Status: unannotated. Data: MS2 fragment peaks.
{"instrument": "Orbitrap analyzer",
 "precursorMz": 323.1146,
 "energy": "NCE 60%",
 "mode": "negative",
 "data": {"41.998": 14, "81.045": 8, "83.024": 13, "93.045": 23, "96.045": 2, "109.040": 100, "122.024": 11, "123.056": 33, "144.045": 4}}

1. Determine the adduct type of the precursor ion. [M-H]-
2. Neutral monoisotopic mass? 324.1222
3. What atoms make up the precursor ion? C17H15N4O3-
4. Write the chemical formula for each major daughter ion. 109.040 C5H5N2O-; 81.045 C4H5N2-; 41.998 CNO-
5. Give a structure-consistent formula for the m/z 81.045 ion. C4H5N2-
6. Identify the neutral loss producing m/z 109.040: C12H10N2O2
7. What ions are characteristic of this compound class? 41.998 = cyanate
8. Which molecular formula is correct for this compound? C17H16N4O3
9. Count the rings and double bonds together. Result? 12
10. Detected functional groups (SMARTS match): amide, pyridine, furan, pyrimidine
11. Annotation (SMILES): Cc1cc(=O)n(CC(=O)NCc2ccc(-c3ccoc3)nc2)cn1
